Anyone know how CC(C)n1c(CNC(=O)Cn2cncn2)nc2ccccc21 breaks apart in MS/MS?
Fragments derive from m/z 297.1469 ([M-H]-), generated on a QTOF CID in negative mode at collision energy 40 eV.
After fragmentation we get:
tall [> 30 %]:
146.0724 [C8H8N3-], 117.0457 [C7H5N2-]
medium [5–30 %]:
142.0405 [C8H4N3-], 68.0258 [C2H2N3-], 144.0568 [C8H6N3-], 130.0532 [C8H6N2-]
short [≤ 5 %]:
255.1001 [C12H11N6O-], 125.0466 [C4H5N4O-]
